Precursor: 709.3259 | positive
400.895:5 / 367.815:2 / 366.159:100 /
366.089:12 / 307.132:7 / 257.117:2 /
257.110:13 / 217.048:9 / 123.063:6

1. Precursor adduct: [2M+Na]+
2. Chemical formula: C19H22FN3O2
3. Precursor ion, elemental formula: C38H44F2N6NaO4+
4. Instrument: Bruker timsTOF Pro 2
5. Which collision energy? 60 eV
6. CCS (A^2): 255.1
